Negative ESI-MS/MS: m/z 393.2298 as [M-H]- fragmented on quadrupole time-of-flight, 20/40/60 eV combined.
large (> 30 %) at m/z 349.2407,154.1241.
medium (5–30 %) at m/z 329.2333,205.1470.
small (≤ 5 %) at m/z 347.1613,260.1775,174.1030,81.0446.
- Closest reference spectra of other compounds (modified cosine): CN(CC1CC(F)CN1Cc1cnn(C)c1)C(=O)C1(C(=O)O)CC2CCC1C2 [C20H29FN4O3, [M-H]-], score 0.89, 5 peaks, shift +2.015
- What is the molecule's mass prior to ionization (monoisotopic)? 394.2380
- Which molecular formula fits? C20H31FN4O3
- Peak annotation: 349.2407 C19H30FN4O-, 329.2333 C19H29N4O-, 154.1241 C9H16NO-
- Proposed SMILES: CN(CC1CC(F)CN1Cc1nccn1C)C(=O)C1(C(=O)O)CCCCCC1
